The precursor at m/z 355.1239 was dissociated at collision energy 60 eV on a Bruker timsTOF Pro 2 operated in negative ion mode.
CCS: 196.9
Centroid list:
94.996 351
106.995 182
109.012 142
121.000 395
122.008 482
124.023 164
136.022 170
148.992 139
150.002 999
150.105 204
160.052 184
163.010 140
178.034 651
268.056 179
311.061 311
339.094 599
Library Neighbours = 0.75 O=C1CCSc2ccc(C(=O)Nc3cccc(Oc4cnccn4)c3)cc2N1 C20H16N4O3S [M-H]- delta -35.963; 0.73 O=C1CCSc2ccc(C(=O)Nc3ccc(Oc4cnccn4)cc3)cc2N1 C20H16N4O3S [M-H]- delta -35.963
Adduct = [M-H]-
Formula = C18H20N4O2S
Fragments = 339.094 C17H15N4O2S-; 178.034 C9H8NOS-; 150.002 C7H4NOS-; 122.008 C6H4NS-; 121.000 C6H3NS-
Smiles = CC(C)(C)c1ncc(NC(=O)c2ccc3c(c2)NC(=O)CCS3)cn1
Name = N-(2-tert-butylpyrimidin-5-yl)-4-oxo-2,3,4,5-tetrahydro-1,5-benzothiazepine-7-carboxamide
